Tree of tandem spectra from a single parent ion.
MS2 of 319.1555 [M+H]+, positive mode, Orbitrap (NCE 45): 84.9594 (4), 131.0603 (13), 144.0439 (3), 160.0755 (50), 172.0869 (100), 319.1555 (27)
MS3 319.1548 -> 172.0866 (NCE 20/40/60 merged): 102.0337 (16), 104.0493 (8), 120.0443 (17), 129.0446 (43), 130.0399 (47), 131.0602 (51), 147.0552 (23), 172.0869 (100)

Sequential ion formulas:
C19H19N4O+ -(C9H9NO)-> C10H10N3+
1. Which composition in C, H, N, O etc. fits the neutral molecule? C19H18N4O
2. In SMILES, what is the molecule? O=c1cccc2n1CC1CC2CN(c2cnc3ccccc3n2)C1
